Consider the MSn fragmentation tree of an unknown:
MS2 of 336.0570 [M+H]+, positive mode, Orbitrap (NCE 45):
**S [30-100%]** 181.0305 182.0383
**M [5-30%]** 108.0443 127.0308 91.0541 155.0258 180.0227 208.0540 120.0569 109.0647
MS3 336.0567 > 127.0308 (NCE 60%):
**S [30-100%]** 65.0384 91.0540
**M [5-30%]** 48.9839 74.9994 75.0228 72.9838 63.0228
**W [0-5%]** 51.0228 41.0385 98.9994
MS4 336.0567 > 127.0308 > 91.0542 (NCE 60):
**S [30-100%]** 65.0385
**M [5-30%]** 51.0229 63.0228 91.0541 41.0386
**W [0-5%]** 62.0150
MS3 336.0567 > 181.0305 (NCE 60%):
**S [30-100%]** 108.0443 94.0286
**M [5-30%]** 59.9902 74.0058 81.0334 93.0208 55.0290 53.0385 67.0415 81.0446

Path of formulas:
C15H15ClN3O2S+ -(C8H7N3O2S)-> C7H8Cl+ -(ClH)-> C7H7+
C15H15ClN3O2S+ -(C8H8ClO)-> C7H7N3OS+
Formula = C15H14ClN3O2S
Smiles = Cn1c(SCCOc2ccc(Cl)cc2)nnc1-c1ccco1
